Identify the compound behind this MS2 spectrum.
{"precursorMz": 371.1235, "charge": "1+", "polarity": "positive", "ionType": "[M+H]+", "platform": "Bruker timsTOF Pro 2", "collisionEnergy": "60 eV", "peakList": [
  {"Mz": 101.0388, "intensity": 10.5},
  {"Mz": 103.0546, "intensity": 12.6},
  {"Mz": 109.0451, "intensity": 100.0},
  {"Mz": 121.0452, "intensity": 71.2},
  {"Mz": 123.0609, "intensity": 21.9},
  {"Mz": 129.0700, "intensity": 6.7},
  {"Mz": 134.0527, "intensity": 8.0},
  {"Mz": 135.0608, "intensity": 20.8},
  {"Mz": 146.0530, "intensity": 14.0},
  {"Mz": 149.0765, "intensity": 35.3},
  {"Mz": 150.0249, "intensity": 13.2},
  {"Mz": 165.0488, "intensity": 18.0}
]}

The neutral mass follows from [M+H]+ as 371.1235 - 1.0073 = 370.1162 Da.
Elemental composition C20H19FN2O2S (+3.0 ppm, RDBE 12), picked from 121 formulas within 10 ppm.
Here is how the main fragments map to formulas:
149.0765 C10H10F+, loss of C10H10N2O2S
135.0608 C9H8F+, loss of C11H12N2O2S
123.0609 C8H8F+, loss of C12H12N2O2S
121.0452 C8H6F+, loss of C12H14N2O2S
109.0451 C7H6F+, loss of C13H14N2O2S; fluorobenzyl
Taken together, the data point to CN(C(=O)C1(c2ccc(F)cc2)CCOCC1)c1nc2ccccc2s1 (C20H19FN2O2S).
